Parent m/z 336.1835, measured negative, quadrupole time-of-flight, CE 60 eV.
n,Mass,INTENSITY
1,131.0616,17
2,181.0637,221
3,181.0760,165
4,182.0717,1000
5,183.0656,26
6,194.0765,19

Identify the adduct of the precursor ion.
[M-H]-
What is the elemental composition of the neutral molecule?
C19H23N5O
SMILES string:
CC(=O)N1CCN(CCNc2c(C#N)cnc3c(C)cccc23)CC1
